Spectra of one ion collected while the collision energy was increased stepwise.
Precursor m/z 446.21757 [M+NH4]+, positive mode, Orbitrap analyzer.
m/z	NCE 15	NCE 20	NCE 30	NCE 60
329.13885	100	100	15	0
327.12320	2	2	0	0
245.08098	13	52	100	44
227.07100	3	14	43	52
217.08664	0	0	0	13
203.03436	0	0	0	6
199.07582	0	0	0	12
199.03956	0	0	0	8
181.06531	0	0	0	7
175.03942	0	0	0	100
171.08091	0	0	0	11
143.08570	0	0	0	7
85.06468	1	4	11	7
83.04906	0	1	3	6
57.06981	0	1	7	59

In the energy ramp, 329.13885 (C19H21O5+) starts as the base peak and 175.03942 (C10H7O3+) ends as it.
- Assign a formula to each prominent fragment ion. 329.13885 C19H21O5+, 245.08098 C14H13O4+, 227.07100 C14H11O3+, 217.08664 C13H13O3+, 199.07582 C13H11O2+, 175.03942 C10H7O3+, 171.08091 C12H11O+, 85.06468 C5H9O+
- Determine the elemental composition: C24H28O7
- Can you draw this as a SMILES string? CC(C)=CC(=O)OC1c2c(ccc3ccc(=O)oc23)OC(C)(C)C1OC(=O)CC(C)C
- Which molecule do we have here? [8,8-dimethyl-10-(3-methylbut-2-enoyloxy)-2-oxo-9,10-dihydropyrano[2,3-f]chromen-9-yl] 3-methylbutanoate
- In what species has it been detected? Glehnia littoralis
